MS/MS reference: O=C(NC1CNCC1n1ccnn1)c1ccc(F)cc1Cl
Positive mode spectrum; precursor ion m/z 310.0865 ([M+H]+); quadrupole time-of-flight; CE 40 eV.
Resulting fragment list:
strong (>30%): 156.986 [C7H3ClFO+]
medium (5-30%): 68.050 [C4H6N+] 83.061 [C4H7N2+] 128.991 [C6H3ClF+]
weak (<5%): 143.006 174.012 [C7H6ClFNO+]
CCS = 167.0
